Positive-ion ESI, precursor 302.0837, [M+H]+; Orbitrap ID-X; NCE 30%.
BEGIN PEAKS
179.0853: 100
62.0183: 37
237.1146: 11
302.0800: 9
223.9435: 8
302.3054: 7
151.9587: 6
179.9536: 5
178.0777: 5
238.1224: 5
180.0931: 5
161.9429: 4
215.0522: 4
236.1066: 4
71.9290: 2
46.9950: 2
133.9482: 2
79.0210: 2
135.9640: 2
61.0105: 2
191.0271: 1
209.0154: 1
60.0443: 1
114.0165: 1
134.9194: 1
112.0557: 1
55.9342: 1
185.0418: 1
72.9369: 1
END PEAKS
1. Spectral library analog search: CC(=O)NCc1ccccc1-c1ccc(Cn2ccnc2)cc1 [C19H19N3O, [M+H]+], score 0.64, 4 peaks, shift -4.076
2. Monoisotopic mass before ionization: 301.0773
3. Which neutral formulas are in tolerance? C11H16ClN5OS (0.0 ppm), C16H15NO3S (-2.8 ppm), C7H17FN5O3PS (-3.2 ppm), C8H14ClF2N5O3 (+3.7 ppm), C16H12FNO4 (+4.6 ppm); 22 CHNOPSFCl formulas within 5 ppm
4. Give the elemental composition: C16H15NO3S
5. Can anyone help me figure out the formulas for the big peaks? 238.1224 C16H16NO+, 237.1146 C16H15NO+, 180.0931 C14H12+, 179.0853 C14H11+, 178.0777 C14H10+
6. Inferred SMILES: CNC(=O)C1c2ccccc2-c2ccccc2CS1(=O)=O
